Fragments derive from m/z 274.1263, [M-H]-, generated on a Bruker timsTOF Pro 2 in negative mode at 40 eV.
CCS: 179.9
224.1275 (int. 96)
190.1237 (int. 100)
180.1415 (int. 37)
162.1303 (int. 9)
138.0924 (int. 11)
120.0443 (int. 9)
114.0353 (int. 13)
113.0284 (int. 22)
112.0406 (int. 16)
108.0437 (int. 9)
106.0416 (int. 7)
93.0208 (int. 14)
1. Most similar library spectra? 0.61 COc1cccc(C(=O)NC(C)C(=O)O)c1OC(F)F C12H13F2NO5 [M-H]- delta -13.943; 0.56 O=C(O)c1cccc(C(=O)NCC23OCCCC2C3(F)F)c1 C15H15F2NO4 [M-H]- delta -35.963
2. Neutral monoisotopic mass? 275.1333
3. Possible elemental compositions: C13H19F2NO3 (+1.0 ppm), C16H21NOS (-2.9 ppm), C7H20F2N5O2P (+4.8 ppm); 16 CHNOPSFCl formulas within 10 ppm
4. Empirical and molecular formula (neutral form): C13H19F2NO3
5. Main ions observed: 190.1237 C12H16NO-, 180.1415 C11H18NO-, 113.0284 C5H4FNO-
6. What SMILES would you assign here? CC1(C(=O)N2CCCC(CCC(=O)O)C2)CC1(F)F
